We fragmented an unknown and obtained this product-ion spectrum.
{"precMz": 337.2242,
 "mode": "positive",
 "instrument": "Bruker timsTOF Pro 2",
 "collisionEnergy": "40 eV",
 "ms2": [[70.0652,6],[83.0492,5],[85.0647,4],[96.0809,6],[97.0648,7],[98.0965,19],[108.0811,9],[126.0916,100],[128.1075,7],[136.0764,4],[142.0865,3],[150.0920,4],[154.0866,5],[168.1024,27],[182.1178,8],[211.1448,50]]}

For [M+H]+ the neutral molecule weighs 337.2242 - 1.0073 = 336.2169.
Even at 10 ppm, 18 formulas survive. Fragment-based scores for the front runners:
C10H28N10OS +0.3 ppm, 97%
C17H28N4O3 +2.3 ppm, 100%
C11H29N8O2P +5.4 ppm, 97%
C10H25FN10O2 +6.9 ppm, 97%
Candidate C17H28N4O3 preferred (+2.3 ppm, RDBE 6); candidates such as C10H28N10OS achieve the same coverage only with more heteroatom kinds.
Subformula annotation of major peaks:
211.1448 C11H19N2O2+, loss of C6H10N2O
182.1178 C10H16NO2+, loss of C7H13N3O
168.1024 C9H14NO2+, loss of C8H15N3O
128.1075 C7H14NO+, loss of C10H15N3O2
126.0916 C7H12NO+, loss of C10H17N3O2
108.0811 C7H10N+, loss of C10H19N3O3
98.0965 C6H12N+, loss of C11H17N3O3
97.0648 C6H9O+, loss of C11H20N4O2
70.0652 C4H8N+, loss of C13H21N3O3
Product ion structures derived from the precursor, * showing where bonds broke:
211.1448 *CN1CCC(C(O)C(=O)NC2CC2)CC1
182.1178 *CCC(CC*)C(O)C(=O)NC1CC1
128.1075 *CN1CCC(C(*)O)CC1
126.0916 *CN1CCC(C(*)O)CC1
Correct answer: CCCCc1nc(CN2CCC(C(O)C(=O)NC3CC3)CC2)no1 with formula C17H28N4O3
